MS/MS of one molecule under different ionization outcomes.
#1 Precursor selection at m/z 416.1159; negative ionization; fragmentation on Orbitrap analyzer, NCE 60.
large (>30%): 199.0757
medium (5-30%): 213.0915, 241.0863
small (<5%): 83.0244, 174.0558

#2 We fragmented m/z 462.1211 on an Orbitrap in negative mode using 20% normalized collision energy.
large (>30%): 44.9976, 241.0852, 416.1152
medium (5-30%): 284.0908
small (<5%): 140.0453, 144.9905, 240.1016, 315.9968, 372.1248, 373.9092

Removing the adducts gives 417.1232 from 416.1159 as [M-H]-, 417.1229 from 462.1211 as [M+HCOO]-.
1. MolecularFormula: C21H23NO6S
2. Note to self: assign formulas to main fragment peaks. from the [M+HCOO]- precursor, 416.1152 C21H22NO6S-, 284.0908 C16H14NO4-, 241.0852 C15H13O3-, 240.1016 C15H14NO2-
3. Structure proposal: c1(C)c(CC(=O)NC2(C)CCS(=O)(=O)C2)c(=O)oc2cc(C)c3c(C)coc3c12
